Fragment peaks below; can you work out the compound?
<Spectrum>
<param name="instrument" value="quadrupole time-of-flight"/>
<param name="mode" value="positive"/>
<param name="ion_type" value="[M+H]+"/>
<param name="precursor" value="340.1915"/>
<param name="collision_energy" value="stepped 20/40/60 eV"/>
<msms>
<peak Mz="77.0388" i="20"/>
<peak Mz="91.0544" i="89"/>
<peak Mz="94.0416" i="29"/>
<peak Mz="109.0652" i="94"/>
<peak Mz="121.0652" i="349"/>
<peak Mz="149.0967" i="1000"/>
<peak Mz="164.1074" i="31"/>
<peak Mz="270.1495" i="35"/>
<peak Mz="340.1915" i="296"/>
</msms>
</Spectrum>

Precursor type [M+H]+; M(neutral) = 340.1915 - 1.0073 = 339.1842 Da.
Neutral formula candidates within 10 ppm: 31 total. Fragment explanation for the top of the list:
C14H25N7OS +0.3 ppm, 100%
C21H25NO3 +2.3 ppm, 100%
C16H26ClN5O +4.8 ppm, 100%
C15H26N5O2P +5.3 ppm, 100%
Fragment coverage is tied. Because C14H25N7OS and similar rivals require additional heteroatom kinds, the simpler C21H25NO3 is chosen (+2.3 ppm; RDBE 10).
Candidate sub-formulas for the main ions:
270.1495 C17H20NO2+, loss of C4H6O
164.1074 C10H14NO+, loss of C11H12O2
149.0967 C10H13O+, loss of C11H13NO2
121.0652 C8H9O+, loss of C13H17NO2
109.0652 C7H9O+, loss of C14H17NO2
91.0544 C7H7+, loss of C14H19NO3; benzyl/tropylium
For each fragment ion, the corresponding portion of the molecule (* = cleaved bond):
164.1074 *N1CCOC(c2ccccc2)C1
149.0967 *C(C)(C)c1ccc(OC)cc1
109.0652 *c1ccc(OC)cc1
91.0544 *C(*)c1ccccc1
Note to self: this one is COc1ccc(C(C)(C)C(=O)N2CCOC(c3ccccc3)C2)cc1, C21H25NO3.
Mirror-image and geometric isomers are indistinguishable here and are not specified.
